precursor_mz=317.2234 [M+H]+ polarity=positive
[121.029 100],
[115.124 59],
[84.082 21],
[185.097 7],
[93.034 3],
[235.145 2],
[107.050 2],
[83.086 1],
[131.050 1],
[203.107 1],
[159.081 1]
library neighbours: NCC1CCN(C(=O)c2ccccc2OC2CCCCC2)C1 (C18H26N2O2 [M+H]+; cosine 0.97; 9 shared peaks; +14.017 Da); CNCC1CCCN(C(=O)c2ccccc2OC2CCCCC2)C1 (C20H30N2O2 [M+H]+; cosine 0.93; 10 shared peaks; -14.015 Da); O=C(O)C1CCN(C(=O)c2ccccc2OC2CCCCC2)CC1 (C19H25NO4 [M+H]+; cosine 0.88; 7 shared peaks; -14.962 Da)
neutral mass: 316.2151
formula: C19H28N2O2
rdbe: 7
smiles: CNCC1CCN(C(=O)c2ccccc2OC2CCCCC2)C1
name: ({1-[2-(cyclohexyloxy)benzoyl]pyrrolidin-3-yl}methyl)(methyl)amine
instrument: Bruker timsTOF Pro 2
collision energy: 40 eV
ccs: 175.5
